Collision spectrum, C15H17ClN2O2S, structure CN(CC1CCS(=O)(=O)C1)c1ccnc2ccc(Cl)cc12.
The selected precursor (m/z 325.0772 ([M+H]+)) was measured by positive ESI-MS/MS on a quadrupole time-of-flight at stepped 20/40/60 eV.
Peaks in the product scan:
133.0324 | 7 = C5H9O2S+
156.0688 | 8 = C10H8N2+
163.0190 | 7
191.0379 | 62 = C10H8ClN2+
193.0421 | 30
205.0530 | 13 = C11H10ClN2+
233.0848 | 33 = C13H14ClN2+
325.0778 | 100 = C15H18ClN2O2S+
